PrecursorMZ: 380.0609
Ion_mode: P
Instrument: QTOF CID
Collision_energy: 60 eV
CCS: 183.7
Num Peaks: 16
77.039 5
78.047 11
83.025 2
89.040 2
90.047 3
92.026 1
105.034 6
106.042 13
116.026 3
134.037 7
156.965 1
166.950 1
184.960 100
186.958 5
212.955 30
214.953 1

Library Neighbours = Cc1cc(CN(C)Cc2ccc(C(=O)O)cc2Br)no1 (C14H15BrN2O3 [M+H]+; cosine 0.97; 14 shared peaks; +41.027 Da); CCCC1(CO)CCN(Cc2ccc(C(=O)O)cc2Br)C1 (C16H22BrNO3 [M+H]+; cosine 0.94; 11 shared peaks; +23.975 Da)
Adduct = [M+H]+
Formula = C16H18BrN3O3
Diagnostic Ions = 105.034 = benzoyl, 77.039 = phenyl
Smiles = Cc1noc(C2CCCN(Cc3ccc(C(=O)O)cc3Br)C2)n1
